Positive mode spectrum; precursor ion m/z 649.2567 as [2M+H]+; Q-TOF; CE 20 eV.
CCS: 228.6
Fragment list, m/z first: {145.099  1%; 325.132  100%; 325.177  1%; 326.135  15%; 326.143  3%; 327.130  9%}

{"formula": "C16H21ClN2O3", "rdbe": "7", "groups": "amide; methoxy; secondary amine; benzene ring; pyrrolidine; aryl chloride", "name": "(2R,4S)-N-(9-chloro-2,3,4,5-tetrahydro-1-benzoxepin-5-yl)-4-methoxypyrrolidine-2-carboxamide", "smiles": "COC1CNC(C(=O)NC2CCCOc3c(Cl)cccc32)C1"}
